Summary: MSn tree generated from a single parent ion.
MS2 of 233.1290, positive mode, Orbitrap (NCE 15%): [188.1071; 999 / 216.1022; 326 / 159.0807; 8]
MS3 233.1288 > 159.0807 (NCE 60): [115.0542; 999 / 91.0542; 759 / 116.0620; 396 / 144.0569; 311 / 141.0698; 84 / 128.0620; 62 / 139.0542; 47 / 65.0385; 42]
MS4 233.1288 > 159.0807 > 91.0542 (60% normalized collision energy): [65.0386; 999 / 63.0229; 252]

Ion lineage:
C13H17N2O2+ -(C2H6N2O)-> C11H11O+ -(C4H4O)-> C7H7+
Which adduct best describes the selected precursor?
[M+H]+
What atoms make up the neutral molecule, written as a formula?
C13H16N2O2
Annotated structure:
CC1C(c2ccccc2)CC(=O)N1CC(N)=O
What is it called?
E1R
